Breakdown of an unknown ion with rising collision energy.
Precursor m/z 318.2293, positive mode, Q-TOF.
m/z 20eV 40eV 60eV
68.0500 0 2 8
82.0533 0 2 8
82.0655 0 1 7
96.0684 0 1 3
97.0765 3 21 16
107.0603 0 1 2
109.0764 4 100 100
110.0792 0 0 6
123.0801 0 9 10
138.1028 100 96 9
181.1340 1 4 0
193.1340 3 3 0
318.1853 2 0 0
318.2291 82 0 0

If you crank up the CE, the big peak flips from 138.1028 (C7H12N3+) to 109.0764 (C6H9N2+).
{"adduct": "[M+H]+", "fragments": "138.1028 C7H12N3+; 123.0801 C8H11O+; 109.0764 C6H9N2+; 97.0765 C5H9N2+", "formula": "C17H27N5O", "smiles": "CCn1nccc1C1OCCCC1CNCCc1cn(C)cn1"}
